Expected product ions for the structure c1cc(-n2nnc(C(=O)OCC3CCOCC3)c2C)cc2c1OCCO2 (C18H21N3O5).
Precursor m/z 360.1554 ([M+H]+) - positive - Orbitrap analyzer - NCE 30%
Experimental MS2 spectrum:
ProductMz|Height|label
43.0179|28|C2H3O+
57.0335|37|C3H5O+
69.0698|72|C5H9+
81.0698|120|C6H9+
99.0803|999|C6H11O+
188.0708|51|
206.0450|25|
216.0657|200|
262.0825|118|C12H12N3O4+
